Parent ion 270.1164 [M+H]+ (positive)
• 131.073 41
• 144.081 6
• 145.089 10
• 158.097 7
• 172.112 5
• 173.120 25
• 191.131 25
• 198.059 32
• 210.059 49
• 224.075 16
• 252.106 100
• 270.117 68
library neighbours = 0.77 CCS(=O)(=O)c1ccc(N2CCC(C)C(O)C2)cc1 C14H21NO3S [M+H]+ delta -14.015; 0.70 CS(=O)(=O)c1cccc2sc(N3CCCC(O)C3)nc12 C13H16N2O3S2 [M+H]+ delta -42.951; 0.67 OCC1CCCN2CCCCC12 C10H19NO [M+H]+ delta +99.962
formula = C13H19NO3S
smiles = Cc1ccc(NCC2(C)COC2)cc1S(C)(=O)=O
name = 3-methanesulfonyl-4-methyl-N-[(3-methyloxetan-3-yl)methyl]aniline
instrument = Bruker timsTOF Pro 2
collision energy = 20 eV
ccs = 163.4
